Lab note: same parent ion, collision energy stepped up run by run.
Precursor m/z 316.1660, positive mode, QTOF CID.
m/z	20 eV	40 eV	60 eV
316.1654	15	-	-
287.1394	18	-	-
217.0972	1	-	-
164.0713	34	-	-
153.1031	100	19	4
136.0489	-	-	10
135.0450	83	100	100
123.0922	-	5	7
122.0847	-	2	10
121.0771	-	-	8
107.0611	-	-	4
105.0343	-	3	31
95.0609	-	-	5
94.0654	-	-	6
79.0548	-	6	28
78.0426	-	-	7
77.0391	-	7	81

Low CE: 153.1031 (C8H13N2O+) most intense. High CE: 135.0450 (C8H7O2+) most intense.
1. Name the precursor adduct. [M+H]+
2. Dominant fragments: 287.1394 C16H19N2O3+, 164.0713 C9H10NO2+, 153.1031 C8H13N2O+, 135.0450 C8H7O2+, 105.0343 C7H5O+, 79.0548 C6H7+, 77.0391 C6H5+
3. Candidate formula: C17H21N3O3
4. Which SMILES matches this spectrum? Cn1nccc1C1OCCC1CNCc1cccc2c1OCO2
